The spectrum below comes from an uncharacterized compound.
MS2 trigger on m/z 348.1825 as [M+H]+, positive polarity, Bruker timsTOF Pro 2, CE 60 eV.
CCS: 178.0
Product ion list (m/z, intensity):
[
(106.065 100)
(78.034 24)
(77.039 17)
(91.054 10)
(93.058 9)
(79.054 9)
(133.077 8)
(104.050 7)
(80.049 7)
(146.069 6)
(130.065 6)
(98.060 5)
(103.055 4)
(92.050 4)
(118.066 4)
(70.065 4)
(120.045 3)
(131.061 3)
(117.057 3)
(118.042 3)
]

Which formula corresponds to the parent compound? C20H21N5O
Resolved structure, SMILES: CC(c1cccnc1)N(C(=O)Cn1cc(-c2ccccc2)nn1)C1CC1
